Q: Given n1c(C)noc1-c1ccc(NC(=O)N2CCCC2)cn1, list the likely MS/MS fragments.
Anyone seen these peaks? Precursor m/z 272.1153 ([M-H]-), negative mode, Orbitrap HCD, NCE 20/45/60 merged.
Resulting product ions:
S (above 30% of base peak): 272.1146 [C13H14N5O2-]	160.0147. M (5-30%): 231.0881 [C11H11N4O2-]	229.1089	158.0355 [C8H4N3O-]	134.0355 [C6H4N3O-]	116.0250 [C6H2N3-]	41.9981 [CNO-].
